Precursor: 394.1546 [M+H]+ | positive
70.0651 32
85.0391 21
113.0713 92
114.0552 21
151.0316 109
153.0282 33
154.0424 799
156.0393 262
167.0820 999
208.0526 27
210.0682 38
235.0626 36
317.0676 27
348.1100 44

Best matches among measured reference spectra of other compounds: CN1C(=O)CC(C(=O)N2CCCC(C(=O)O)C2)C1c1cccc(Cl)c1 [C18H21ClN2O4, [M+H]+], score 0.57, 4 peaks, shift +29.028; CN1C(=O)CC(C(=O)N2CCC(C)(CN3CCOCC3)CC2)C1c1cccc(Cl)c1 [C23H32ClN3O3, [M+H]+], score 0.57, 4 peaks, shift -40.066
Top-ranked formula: C19H24ClN3O4
Degree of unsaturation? 9
What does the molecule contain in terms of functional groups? amide, lactam, carbamate, benzene ring, pyrrolidine, aryl chloride
What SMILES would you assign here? CCOC(=O)N1CCC(NC(=O)C2CC(=O)N(C)C2c2cccc(Cl)c2)C1
Instrument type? Bruker timsTOF Pro 2
Which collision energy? 40 eV
Collision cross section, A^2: 190.2
